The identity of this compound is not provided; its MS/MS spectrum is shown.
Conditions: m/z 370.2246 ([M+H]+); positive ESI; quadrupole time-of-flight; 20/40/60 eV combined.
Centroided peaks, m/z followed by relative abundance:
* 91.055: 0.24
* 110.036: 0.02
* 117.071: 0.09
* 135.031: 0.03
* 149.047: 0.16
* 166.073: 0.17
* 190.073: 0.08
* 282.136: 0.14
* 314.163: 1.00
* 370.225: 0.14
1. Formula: C20H27N5O2
2. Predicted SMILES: c1(N(C)C(COC)Cc2ccccc2)nc2c(cnn2C(C)(C)C)c(=O)[nH]1
